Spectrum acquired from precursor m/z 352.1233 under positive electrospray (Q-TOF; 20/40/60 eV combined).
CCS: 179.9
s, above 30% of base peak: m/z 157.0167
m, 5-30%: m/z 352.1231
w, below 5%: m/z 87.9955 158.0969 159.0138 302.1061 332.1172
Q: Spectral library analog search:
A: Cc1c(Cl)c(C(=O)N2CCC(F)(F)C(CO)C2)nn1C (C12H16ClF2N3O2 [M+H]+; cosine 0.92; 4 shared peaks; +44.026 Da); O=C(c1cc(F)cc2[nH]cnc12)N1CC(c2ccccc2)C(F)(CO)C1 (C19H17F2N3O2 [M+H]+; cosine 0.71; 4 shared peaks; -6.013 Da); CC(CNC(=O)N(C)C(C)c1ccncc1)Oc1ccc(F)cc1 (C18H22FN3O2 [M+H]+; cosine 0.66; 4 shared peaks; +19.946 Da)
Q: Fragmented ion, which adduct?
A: [M+H]+
Q: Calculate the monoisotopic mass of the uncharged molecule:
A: 351.1150
Q: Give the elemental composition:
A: C17H19ClFN3O2
Q: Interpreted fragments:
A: 332.1172 C17H19ClN3O2+, 157.0167 C6H6ClN2O+
Q: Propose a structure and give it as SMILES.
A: Cc1c(Cl)c(C(=O)N2CC(c3ccccc3)C(F)(CO)C2)nn1C
